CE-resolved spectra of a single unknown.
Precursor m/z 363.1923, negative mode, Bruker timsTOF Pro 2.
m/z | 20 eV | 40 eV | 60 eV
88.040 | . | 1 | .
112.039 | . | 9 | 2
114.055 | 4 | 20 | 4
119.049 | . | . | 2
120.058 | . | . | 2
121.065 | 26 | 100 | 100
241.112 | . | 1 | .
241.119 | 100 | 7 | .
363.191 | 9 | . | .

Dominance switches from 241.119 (C11H17N2O4-) to 121.065 (C8H9O-) across the collision energy range.
1. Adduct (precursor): [M-H]-
2. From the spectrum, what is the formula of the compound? C19H28N2O5
3. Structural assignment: Cc1ccc(OCCC(=O)N2CCOC(CN(C)CC(=O)O)C2)c(C)c1
